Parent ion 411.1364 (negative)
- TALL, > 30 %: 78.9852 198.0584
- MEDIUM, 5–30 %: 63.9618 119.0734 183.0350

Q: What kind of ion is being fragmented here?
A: [M-H]-
Q: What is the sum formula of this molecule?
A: C22H24N2O4S
Q: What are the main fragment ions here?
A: 198.0584 C9H12NO2S-; 183.0350 C8H9NO2S-; 119.0734 C8H9N-; 78.9852 CH3O2S-; 63.9618 O2S-
Q: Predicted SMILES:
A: Cc1ccc(N(Cc2ccc(C(=O)NCc3ccco3)cc2)S(C)(=O)=O)cc1C
Q: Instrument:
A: Orbitrap ID-X
Q: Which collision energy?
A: NCE 60%
